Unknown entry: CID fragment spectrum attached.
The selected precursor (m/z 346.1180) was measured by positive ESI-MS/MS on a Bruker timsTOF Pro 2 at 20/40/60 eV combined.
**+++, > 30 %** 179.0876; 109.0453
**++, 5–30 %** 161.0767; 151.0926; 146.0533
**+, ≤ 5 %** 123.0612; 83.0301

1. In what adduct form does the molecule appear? [M+H]+
2. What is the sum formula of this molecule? C15H15F4N3O2
3. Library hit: 4-(3-fluorophenyl)-3-methyl-N-{[3-(trifluoromethyl)-1,2,4-oxadiazol-5-yl]methyl}butanamide
4. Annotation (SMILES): FC(F)(F)c1noc(CNC(=O)CC(C)Cc2cccc(F)c2)n1
